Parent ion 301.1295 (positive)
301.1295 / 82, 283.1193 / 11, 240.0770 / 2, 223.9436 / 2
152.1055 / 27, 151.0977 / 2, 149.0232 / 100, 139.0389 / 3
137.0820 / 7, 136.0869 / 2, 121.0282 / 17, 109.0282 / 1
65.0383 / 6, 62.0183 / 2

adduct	[M+H]+
neutral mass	300.1222
formula	C15H16N4O3
fragments	152.1055 C7H12N4+; 149.0232 C8H5O3+; 121.0282 C7H5O2+
rdbe	10
smiles	CN(C)c1nccc(CNC(=O)c2ccc3c(c2)OCO3)n1
instrument	Orbitrap ID-X
collision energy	merged NCE 20/30/60
